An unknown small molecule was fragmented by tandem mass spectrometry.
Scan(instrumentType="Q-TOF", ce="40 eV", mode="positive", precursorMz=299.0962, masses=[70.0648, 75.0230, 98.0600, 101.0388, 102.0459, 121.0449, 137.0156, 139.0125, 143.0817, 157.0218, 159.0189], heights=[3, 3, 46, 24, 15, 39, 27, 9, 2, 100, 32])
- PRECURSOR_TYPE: [M+H]+
- Candidate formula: C14H16ClFN2O2
- Please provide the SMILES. O=C(NC(C)c1ccc(F)cc1Cl)C1CCCC(=O)N1
